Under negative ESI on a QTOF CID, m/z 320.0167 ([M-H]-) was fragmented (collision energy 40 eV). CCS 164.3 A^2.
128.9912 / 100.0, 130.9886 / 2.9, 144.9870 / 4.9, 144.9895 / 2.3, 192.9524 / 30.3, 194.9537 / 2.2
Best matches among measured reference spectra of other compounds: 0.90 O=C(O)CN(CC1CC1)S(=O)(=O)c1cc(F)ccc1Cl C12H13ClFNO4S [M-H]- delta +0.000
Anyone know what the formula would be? C12H13ClFNO4S
Formula, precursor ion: C12H12ClFNO4S-
Exercise: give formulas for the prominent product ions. 128.9912 C6H3ClF-
Which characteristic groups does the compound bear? carboxylic acid; sulfonamide; benzene ring; pyrrolidine; aryl fluoride; aryl chloride
Can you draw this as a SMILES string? CC1CCC(C(=O)O)N1S(=O)(=O)c1cc(F)ccc1Cl
Compound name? rac-(2R,5R)-1-(2-chloro-5-fluorobenzenesulfonyl)-5-methylpyrrolidine-2-carboxylic acid
